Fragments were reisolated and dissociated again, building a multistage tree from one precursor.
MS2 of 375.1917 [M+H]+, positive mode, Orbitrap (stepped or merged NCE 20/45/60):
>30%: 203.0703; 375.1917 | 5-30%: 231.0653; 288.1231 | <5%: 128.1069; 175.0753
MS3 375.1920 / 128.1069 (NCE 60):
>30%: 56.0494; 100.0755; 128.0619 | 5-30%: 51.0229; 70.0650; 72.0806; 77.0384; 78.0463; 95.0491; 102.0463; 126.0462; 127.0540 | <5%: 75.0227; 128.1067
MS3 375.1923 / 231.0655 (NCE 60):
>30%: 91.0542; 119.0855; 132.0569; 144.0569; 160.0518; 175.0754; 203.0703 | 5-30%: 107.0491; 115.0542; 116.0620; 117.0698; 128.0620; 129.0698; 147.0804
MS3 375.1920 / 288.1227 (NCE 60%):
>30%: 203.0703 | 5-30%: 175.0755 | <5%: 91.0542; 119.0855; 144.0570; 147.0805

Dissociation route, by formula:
C20H27N2O5+, minus C13H13NO4 gives C7H14NO+
C20H27N2O5+, minus C7H16N2O gives C13H11O4+
C20H27N2O5+, minus C4H9NO gives C16H18NO4+
Elemental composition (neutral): C20H26N2O5
Inferred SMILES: Cc1c(CC(=O)NCCCN2CCOCC2)c(=O)oc2c(C)c(O)ccc12
